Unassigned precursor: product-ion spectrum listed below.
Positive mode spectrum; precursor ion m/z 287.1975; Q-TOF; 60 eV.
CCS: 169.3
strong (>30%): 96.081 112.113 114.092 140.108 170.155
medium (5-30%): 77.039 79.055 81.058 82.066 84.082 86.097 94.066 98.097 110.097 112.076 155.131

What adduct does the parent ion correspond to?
[M+H]+
Calculate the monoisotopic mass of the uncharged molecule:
286.1893
Proposed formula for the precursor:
C14H27N2O4+
Assign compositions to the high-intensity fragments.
170.155 C10H20NO+; 155.131 C9H17NO+; 140.108 C8H14NO+; 114.092 C6H12NO+; 112.113 C7H14N+; 96.081 C6H10N+; 86.097 C5H12N+; 79.055 C6H7+
Give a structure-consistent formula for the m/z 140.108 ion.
C8H14NO+
Interpret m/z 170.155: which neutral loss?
C4H7NO3
What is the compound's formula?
C14H26N2O4
What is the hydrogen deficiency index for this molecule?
3
Which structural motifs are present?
carboxylic acid; amide; tertiary amine; morpholine
Library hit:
(2S)-2-[2-(2,6-dimethylmorpholin-4-yl)-3-methylbutanamido]propanoic acid
In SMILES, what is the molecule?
CC1CN(C(C(=O)NC(C)C(=O)O)C(C)C)CC(C)O1
